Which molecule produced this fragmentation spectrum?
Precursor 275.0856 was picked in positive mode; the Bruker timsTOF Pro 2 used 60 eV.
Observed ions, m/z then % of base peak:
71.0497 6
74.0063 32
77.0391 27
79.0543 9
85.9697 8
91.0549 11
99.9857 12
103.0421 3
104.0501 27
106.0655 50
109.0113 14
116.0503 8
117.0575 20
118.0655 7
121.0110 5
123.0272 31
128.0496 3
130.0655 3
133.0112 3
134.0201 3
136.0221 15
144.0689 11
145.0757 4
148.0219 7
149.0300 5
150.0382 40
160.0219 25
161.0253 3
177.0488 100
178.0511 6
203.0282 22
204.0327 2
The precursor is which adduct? [M+H]+. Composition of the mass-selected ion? C14H15N2O2S+. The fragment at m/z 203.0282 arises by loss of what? C4H8O. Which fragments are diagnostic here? 77.0391 = phenyl. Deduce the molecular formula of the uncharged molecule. C14H14N2O2S. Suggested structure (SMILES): O=C(Nc1cc(-c2ccccc2)ns1)C1CCCO1. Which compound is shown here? N-(3-phenyl-1,2-thiazol-5-yl)oxolane-2-carboxamide.
